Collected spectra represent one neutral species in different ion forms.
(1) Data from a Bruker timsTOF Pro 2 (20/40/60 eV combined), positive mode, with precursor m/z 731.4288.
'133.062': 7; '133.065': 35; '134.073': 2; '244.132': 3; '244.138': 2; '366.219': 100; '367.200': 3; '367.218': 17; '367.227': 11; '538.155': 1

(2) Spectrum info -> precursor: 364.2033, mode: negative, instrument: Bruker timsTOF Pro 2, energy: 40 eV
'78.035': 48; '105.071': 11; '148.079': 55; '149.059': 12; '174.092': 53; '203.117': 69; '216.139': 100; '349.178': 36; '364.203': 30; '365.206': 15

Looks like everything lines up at 365.2108 from 731.4288 as [2M+H]+, 365.2106 from 364.2033 as [M-H]- neutral.
FORMULA	C22H27N3O2
FRAGMENTS	from the [2M+H]+ precursor, 366.219 C22H28N3O2+; 244.132 C15H18NO2+; 133.065 C9H9O+
SMILES	Cc1cc(C)cc(C(=O)N2CCCC(C(=O)NC(C)c3ccncc3)C2)c1
